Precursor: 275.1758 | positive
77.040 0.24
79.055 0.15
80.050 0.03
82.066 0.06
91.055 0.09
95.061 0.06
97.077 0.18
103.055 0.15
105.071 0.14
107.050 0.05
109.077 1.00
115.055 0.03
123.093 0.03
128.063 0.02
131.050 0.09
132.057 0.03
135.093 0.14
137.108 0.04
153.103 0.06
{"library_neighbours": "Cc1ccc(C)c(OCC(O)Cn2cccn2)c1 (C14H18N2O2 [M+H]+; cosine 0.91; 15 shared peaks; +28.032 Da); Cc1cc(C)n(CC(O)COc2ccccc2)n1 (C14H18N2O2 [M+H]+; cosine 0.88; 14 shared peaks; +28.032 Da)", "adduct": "[M+H]+", "candidate_formulas": "C9H22N8S (-1.1 ppm), C16H22N2O2 (+1.4 ppm), C11H23ClN6 (+4.6 ppm), C14H27O3P (-4.6 ppm), C9H19FN8O (+7.1 ppm); 8 CHNOPSFCl formulas within 10 ppm", "formula": "C16H22N2O2", "fragments": "109.077 C6H9N2+; 103.055 C8H7+; 97.077 C5H9N2+; 79.055 C6H7+; 77.040 C6H5+", "rdbe": "7", "smiles": "CCc1cccc(OCC(O)Cn2nc(C)cc2C)c1", "instrument": "Bruker timsTOF Pro 2", "collision_energy": "60 eV", "ccs": "168.2"}
